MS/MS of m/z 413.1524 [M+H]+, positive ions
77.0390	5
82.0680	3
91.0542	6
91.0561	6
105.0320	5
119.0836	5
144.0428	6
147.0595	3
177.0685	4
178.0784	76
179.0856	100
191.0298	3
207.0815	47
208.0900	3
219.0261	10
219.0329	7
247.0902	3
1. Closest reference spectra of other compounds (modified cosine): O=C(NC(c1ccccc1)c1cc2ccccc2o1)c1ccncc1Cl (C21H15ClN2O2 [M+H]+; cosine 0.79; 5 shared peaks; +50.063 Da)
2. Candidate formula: C22H24N2O4S
3. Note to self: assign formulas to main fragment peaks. 207.0815 C15H11O+, 179.0856 C14H11+, 178.0784 C14H10+, 177.0685 C6H13N2O2S+, 144.0428 C9H6NO+, 91.0542 C7H7+, 77.0390 C6H5+
4. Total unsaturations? 12
5. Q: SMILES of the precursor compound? CS(=O)(=O)N1CCC(C(=O)NC(c2ccccc2)c2cc3ccccc3o2)CC1
6. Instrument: Bruker timsTOF Pro 2
7. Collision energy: 60 eV
8. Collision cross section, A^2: 201.5
